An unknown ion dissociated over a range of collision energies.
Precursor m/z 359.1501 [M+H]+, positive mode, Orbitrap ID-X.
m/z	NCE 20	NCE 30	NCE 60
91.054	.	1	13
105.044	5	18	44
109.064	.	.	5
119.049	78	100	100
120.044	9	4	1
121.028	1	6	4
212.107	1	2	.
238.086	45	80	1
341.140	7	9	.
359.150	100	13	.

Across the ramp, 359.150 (C21H19N4O2+) is the base peak at the low end and 119.049 (C8H7O+) at the high end.
Fragments	238.086 C15H12NO2+, 119.049 C8H7O+, 105.044 C6H5N2+, 91.054 C7H7+
Formula	C21H18N4O2
Smiles	c1ccc(C)cc1C(=O)Nc1ccc(C(=O)NN=Cc2cccnc2)cc1
